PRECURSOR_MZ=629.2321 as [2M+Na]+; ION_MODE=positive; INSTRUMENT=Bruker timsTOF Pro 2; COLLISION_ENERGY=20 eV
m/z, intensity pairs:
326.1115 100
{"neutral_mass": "303.1219", "formula": "C15H17N3O4", "precursor_ion": "C30H34N6NaO8+", "fragments": "326.1115 C15H17N3NaO4+"}
